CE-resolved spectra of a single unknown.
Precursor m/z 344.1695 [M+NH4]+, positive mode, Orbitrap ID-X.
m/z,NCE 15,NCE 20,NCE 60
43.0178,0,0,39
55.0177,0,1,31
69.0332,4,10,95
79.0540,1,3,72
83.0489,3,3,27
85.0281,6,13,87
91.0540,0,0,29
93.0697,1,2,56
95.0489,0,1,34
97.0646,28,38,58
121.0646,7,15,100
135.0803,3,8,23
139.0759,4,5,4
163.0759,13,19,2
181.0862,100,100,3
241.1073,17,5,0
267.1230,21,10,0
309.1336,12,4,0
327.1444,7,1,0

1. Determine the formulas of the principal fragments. 309.1336 C16H21O6+, 267.1230 C14H19O5+, 241.1073 C12H17O5+, 181.0862 C10H13O3+, 163.0759 C10H11O2+, 135.0803 C9H11O+, 85.0281 C4H5O2+, 69.0332 C4H5O+
2. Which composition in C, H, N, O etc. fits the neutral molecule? C16H22O7
3. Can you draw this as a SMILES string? CC=CC(=O)OC1C=CC(O)C(OC(C)=O)CCC(=O)OC1C
